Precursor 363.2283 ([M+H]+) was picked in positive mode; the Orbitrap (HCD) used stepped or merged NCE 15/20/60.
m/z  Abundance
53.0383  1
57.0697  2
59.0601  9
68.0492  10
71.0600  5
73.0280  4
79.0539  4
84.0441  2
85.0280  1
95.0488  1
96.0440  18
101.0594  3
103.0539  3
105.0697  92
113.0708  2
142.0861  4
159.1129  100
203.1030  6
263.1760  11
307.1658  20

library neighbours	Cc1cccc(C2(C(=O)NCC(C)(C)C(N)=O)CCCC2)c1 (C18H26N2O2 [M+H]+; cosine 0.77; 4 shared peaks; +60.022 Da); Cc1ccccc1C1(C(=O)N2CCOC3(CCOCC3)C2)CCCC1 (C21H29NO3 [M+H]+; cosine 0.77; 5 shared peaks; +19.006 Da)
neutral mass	362.2206
candidate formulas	C20H30N2O4 (+1.3 ppm), C18H32F2N2OS (+1.9 ppm), C15H31ClN6O2 (+3.6 ppm), C15H30F4N2O3 (+4.9 ppm); 15 CHNOPSFCl formulas within 5 ppm
formula	C20H30N2O4
fragments	307.1658 C16H23N2O4+, 263.1760 C15H23N2O2+, 203.1030 C8H15N2O4+, 159.1129 C7H15N2O2+, 105.0697 C8H9+, 96.0440 C5H6NO+, 79.0539 C6H7+, 68.0492 C4H6N+
name	(3R,4S)-4-((R)-1-phenyl-ethylamino)-pyrrolidine-1,3-dicarboxylic acid 1-tert-butyl ester 3-ethyl ester
smiles	CCOC(=O)C1CN(C(=O)OC(C)(C)C)CC1NC(C)c1ccccc1
